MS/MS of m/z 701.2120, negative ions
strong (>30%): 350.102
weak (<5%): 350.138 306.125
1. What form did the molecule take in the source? [2M-H]-
2. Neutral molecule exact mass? 351.1098
3. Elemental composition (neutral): C15H18ClN5O3
4. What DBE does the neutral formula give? 9
5. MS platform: Bruker timsTOF Pro 2
6. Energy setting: 40 eV
7. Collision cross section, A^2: 255.5
